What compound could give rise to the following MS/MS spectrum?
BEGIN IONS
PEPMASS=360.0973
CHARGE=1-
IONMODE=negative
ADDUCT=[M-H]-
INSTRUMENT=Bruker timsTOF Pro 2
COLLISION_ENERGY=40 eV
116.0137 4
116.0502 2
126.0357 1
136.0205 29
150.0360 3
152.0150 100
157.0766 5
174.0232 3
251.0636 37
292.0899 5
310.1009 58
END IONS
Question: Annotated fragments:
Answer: 310.1009 C17H13FN3O2-, 251.0636 C12H9F2N2O2-, 157.0766 C10H9N2-, 152.0150 C7H3FNO2-, 136.0205 C7H3FNO-
Question: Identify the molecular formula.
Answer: C18H14F3N3O2
Question: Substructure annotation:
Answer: amide, benzene ring, pyrazole, aryl fluoride
Question: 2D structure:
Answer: Cc1nn(-c2ccccc2)cc1C(=O)Nc1ccc(F)cc1OC(F)F
